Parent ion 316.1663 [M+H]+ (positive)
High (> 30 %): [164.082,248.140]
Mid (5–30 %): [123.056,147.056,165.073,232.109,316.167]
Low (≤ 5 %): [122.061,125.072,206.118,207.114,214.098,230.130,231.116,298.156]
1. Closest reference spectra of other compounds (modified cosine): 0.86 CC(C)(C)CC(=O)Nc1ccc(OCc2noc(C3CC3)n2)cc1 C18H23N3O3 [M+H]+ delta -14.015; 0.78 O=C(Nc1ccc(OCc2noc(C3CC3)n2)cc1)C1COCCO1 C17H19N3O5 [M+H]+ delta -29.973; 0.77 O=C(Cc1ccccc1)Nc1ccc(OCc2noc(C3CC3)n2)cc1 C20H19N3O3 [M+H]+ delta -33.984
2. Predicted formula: C17H21N3O3
3. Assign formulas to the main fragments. 248.140 C13H18N3O2+, 232.109 C12H14N3O2+, 164.082 C8H10N3O+
4. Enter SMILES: CCCCC(=O)Nc1ccc(OCc2noc(C3CC3)n2)cc1
5. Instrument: Bruker timsTOF Pro 2
6. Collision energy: 20 eV
7. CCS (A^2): 186.1
